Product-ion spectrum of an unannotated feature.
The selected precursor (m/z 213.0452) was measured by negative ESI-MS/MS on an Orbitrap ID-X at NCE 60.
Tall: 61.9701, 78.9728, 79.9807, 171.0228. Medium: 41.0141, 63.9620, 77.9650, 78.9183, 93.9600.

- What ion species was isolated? [M-H]-
- Molecule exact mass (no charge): 214.0524
- Composition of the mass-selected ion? C7H9N4O2S-
- Key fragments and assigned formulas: 63.9620 O2S-, 41.0141 CHN2-
- Note: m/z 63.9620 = O2S-
- Lost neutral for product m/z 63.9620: C7H9N4
- State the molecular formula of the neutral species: C7H10N4O2S
- Rings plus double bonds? 5
- Into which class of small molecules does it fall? Benzene and substituted derivatives / Benzenesulfonamides
- What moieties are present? aniline nitrogen; sulfonamide; guanidine; benzene ring
- In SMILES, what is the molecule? NC(N)=NS(=O)(=O)c1ccc(N)cc1
- Identify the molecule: sulfaguanidine
